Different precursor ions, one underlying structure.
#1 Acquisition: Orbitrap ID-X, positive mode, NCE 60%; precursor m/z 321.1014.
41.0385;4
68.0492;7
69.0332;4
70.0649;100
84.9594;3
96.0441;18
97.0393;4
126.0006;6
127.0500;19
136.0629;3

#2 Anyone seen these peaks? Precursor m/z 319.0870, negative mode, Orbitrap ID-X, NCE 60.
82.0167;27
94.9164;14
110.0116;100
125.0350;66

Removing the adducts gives 320.0941 from 321.1014 as [M+H]+, 320.0943 from 319.0870 as [M-H]-.
Neutral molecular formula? C14H16N4O3S
Peak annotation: from the [M-H]- precursor, 125.0350 C5H5N2O2-; 110.0116 C4H2N2O2-; 82.0167 C3H2N2O-
Annotation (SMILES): COc1nccnc1OC1CCN(C(=O)Nc2cccs2)C1
